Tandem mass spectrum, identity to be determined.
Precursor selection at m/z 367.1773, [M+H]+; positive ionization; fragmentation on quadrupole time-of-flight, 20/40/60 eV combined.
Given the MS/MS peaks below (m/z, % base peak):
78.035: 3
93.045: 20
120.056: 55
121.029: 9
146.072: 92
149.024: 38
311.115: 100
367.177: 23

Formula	C20H22N4O3
Smiles	CC(NC(=O)c1cccc(C(=O)OC(C)(C)C)c1)c1nnc2ccccn12
Name	tert-butyl 3-[(1-{[1,2,4]triazolo[4,3-a]pyridin-3-yl}ethyl)carbamoyl]benzoate
